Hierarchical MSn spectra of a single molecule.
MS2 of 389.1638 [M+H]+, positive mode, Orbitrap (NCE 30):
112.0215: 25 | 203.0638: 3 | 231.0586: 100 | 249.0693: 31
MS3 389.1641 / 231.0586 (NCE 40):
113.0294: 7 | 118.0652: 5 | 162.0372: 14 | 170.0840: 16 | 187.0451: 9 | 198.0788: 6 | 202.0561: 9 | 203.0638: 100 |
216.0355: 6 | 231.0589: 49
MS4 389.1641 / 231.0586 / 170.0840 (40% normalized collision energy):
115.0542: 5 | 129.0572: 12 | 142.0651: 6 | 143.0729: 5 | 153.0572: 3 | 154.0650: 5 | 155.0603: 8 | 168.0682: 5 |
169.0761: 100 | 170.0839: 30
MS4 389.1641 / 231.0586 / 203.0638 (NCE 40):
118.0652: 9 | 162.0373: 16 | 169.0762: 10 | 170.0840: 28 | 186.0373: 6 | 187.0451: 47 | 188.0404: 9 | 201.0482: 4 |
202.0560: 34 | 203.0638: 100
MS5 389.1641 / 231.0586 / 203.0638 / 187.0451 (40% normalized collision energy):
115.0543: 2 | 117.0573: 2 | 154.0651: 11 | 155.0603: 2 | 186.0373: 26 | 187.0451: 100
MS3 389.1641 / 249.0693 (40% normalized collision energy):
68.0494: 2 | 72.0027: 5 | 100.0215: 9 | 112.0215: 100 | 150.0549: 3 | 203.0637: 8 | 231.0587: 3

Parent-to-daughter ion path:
C19H25N4O3S+, minus C7H14N2O2 gives C12H11N2OS+, minus CHOS gives C11H10N2+
C19H25N4O3S+, minus C7H14N2O2 gives C12H11N2OS+, minus CO gives C11H11N2S+, minus H2N gives C11H9NS+
1. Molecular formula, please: C19H24N4O3S
2. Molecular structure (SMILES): COCC(=O)N1CCN(C(=O)c2cccc(NCc3nc(C)cs3)c2)CC1
